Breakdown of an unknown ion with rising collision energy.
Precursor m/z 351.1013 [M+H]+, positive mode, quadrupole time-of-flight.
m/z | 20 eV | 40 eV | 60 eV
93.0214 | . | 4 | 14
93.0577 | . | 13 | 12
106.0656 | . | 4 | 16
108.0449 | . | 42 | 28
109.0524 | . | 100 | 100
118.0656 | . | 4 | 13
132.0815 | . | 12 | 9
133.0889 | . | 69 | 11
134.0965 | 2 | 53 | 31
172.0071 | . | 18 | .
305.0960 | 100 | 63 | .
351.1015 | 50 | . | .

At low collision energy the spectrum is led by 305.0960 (C15H17N2O3S+); at high energy, 109.0524 (C6H7NO+) takes over.
What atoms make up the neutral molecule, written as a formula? C16H18N2O5S
Report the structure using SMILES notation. COc1ccc(S(=O)(=O)Nc2ccc(C(C)(C)C(=O)O)cc2)cn1
Library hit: 2-[4-(6-methoxypyridine-3-sulfonamido)phenyl]-2-methylpropanoic acid
